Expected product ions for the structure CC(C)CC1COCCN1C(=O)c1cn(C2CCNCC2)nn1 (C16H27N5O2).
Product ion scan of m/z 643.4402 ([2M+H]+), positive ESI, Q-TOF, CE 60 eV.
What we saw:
Big peaks: [82.066 [C5H8N+] 84.081 [C5H10N+]]
Mid-size peaks: [86.060 [C4H8NO+] 139.061 [C5H7N4O+] 144.139 [C8H18NO+] 151.087 182.117 211.146 213.161 239.151 [C11H19N4O2+] 239.176]
